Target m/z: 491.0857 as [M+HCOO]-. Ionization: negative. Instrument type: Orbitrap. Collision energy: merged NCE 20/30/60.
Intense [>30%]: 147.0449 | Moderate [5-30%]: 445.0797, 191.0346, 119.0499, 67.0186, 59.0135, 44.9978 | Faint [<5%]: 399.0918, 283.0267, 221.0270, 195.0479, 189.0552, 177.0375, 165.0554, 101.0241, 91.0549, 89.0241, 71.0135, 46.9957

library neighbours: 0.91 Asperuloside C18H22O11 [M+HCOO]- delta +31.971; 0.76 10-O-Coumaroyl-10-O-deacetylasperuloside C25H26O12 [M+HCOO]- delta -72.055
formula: C18H22O11S
precursor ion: C19H23O13S-
class: Carbohydrates and carbohydrate conjugates
smiles: CSC(=O)OCC1=CC2OC(=O)C3=COC(OC4OC(CO)C(O)C(O)C4O)C1C32
name: Paederoside
reported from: Paederia scandens, Paederia foetida, Saprosma scortechinii, Plocama calabrica
